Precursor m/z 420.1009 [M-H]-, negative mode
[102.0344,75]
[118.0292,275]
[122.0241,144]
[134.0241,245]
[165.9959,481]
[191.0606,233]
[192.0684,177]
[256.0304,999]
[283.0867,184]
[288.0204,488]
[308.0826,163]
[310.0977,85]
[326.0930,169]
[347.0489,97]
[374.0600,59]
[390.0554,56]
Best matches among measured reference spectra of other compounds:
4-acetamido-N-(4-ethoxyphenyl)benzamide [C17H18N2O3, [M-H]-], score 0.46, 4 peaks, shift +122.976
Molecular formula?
C22H19N3O4S
Note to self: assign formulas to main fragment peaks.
288.0204 C13H8N2O4S-; 256.0304 C13H8N2O2S-; 165.9959 C7H4NO2S-
Proposed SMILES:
CCOc1ccccc1NC(=O)c1cccc(NS(=O)(=O)c2ccc(C#N)cc2)c1
Which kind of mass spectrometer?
Orbitrap ID-X
Energy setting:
60% (normalized)
